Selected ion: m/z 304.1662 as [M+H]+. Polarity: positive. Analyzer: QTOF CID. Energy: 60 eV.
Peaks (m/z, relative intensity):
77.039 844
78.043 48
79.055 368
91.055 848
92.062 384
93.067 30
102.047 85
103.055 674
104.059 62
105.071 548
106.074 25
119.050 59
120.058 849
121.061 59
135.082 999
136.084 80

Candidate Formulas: C16H21N3O3 (+2.1 ppm), C16H21F4N (-6.9 ppm), C13H25N3O3S (-9.0 ppm); 20 CHNOPSFCl formulas within 10 ppm
Formula: C16H21N3O3
Fragments: 135.082 C9H11O+, 120.058 C6H6N3+, 91.055 C7H7+
Smiles: COc1cc(CN2CCOC(c3nnc(C)o3)C2)ccc1C
